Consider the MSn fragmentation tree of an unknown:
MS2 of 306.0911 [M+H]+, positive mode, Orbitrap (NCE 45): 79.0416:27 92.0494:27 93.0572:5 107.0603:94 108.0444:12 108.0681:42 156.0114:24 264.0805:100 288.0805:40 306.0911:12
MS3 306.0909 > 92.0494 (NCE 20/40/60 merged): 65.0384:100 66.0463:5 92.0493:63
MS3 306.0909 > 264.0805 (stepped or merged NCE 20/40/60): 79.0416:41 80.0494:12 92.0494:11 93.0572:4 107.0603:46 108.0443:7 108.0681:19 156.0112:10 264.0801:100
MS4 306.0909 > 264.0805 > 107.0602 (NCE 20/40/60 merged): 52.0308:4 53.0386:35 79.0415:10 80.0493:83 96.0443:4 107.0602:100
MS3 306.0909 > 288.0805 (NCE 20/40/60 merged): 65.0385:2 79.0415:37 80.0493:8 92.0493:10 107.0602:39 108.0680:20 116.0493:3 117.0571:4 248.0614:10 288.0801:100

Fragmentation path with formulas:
C14H16N3O3S+ -(C8H10N2O3S)-> C6H6N+
C14H16N3O3S+ -(C2H2O)-> C12H14N3O2S+ -(C6H7NO2S)-> C6H7N2+
C14H16N3O3S+ -(H2O)-> C14H14N3O2S+
Best-fit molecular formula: C14H15N3O3S
Structure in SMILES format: CC(=O)Nc1ccc(S(=O)(=O)NCc2cccnc2)cc1
